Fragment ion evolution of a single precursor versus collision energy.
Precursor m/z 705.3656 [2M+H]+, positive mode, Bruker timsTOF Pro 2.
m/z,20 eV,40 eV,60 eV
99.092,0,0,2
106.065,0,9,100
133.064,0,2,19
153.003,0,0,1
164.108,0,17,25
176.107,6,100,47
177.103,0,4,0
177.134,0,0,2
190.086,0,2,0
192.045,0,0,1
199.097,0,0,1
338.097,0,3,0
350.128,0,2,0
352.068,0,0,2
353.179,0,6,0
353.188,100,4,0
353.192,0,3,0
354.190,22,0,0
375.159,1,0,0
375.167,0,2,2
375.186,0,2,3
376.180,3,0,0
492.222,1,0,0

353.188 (C21H25N2O3+) dominates at low energy and 106.065 (C7H8N+) at high energy.
Write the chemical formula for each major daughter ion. 353.188 C21H25N2O3+, 176.107 C11H14NO+, 164.108 C10H14NO+, 133.064 C9H9O+, 106.065 C7H8N+. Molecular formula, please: C21H24N2O3. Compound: N-{[4-(2-methylpropanamido)phenyl]methyl}-3,4-dihydro-1H-2-benzopyran-1-carboxamide. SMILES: CC(C)C(=O)Nc1ccc(CNC(=O)C2OCCc3ccccc32)cc1.
